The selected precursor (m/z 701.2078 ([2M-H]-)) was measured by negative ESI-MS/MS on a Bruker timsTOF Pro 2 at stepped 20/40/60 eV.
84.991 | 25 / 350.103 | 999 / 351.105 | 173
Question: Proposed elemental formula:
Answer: C18H16F3NO3
Question: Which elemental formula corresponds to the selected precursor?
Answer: C36H31F6N2O6-
Question: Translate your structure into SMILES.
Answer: O=C(Cc1ccc(O)cc1)NC1(c2cccc(OC(F)(F)F)c2)CC1
